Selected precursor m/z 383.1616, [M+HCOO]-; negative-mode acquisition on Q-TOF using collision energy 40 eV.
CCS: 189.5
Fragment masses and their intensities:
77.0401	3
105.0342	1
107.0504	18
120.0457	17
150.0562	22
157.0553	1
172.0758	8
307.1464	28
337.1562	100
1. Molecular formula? C20H22N2O3
2. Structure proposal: c1ccccc1C1C(CNC(=O)c2cccc(CO)c2)CC(=O)N1C
